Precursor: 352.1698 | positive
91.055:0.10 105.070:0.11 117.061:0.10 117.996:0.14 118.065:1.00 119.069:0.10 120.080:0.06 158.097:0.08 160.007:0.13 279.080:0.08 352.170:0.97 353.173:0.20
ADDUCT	[M+H]+
NEUTRAL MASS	351.1617
FORMULA	C17H25N3O3S
FRAGMENTS	160.007 C5H6NO3S+, 118.065 C8H8N+, 117.996 C3H4NO2S+, 105.070 C8H9+, 91.055 C7H7+
RDBE	7
GROUPS	tertiary amine; sulfonamide; benzene ring
SMILES	CCN(CC)Cc1ccccc1CNS(=O)(=O)c1c(C)noc1C
INSTRUMENT	Bruker timsTOF Pro 2
COLLISION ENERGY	stepped 20/40/60 eV
CCS	178.3
